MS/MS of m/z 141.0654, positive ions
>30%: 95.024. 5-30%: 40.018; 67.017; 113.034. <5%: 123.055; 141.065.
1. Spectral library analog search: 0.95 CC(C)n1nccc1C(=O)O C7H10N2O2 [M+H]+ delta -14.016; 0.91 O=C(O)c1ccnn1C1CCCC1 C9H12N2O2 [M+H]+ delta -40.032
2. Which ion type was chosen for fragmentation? [M+H]+
3. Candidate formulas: C6H8N2O2 (-3.2 ppm)
4. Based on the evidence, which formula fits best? C6H8N2O2
5. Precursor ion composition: C6H9N2O2+
6. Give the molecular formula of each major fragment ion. 113.034 C4H5N2O2+, 95.024 C4H3N2O+
7. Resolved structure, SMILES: CCn1ccc(C(=O)O)n1
8. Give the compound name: 1-Ethyl-1H-pyrazole-3-carboxylic acid
9. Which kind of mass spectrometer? Orbitrap ID-X
10. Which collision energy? NCE 60%
